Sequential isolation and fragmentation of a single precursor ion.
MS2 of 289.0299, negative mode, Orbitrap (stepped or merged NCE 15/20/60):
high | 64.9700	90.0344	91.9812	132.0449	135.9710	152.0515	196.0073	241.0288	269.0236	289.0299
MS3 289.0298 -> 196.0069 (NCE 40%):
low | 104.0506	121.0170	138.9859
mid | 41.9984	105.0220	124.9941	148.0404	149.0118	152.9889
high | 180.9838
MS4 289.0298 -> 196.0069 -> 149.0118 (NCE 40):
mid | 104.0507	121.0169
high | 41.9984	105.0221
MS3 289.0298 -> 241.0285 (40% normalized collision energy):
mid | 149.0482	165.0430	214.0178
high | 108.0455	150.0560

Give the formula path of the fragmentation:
C10H10FN2O5S- -(C2H4FNO2)-> C8H6NO3S- -(CH3S)-> C7H3NO3-
C10H10FN2O5S- -(CHFO)-> C9H9N2O4S-
adduct	[M-H]-
formula	C10H11FN2O5S
smiles	CC(=O)Nc1ccc(S(=O)(=O)NCC(=O)O)c(F)c1
